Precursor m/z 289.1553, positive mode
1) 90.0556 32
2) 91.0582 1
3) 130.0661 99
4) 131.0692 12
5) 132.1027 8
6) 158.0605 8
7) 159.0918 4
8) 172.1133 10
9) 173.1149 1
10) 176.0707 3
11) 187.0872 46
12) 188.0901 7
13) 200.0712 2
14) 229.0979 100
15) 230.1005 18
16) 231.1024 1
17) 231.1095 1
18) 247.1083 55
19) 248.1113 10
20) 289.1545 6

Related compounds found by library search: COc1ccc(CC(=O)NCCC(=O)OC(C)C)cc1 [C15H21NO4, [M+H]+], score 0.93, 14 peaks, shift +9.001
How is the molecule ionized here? [M+H]+
Mass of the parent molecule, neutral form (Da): 288.1474
Assigned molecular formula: C16H20N2O3
Which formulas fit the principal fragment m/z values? 247.1083 C13H15N2O3+; 229.0979 C13H13N2O2+; 130.0661 C9H8N+
Functional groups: ester, amide, benzene ring, indole
Which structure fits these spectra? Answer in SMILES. C(=O)(CCNC(=O)Cc1c[nH]c2ccccc12)OC(C)C
Instrument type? Bruker timsTOF Pro 2
Energy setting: 20 eV
Collision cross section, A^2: 171.9
